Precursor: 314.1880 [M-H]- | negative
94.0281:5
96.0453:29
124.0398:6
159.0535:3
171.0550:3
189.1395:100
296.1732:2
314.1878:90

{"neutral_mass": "315.1947", "candidate_formulas": "C11H25N9S (-0.3 ppm), C13H28F3N3S (-1.0 ppm), C18H25N3O2 (+1.9 ppm), C16H30NO3P (-3.3 ppm); 18 CHNOPSFCl formulas within 10 ppm", "formula": "C18H25N3O2", "fragments": "189.1395 C12H17N2-; 124.0398 C6H6NO2-; 96.0453 C5H6NO-; 94.0281 C5H4NO-", "smiles": "Cc1ccc(N2CCCCC2)cc1NC(=O)C1CCCC(=O)N1", "instrument": "Bruker timsTOF Pro 2", "collision_energy": "40 eV", "ccs": "187.7"}
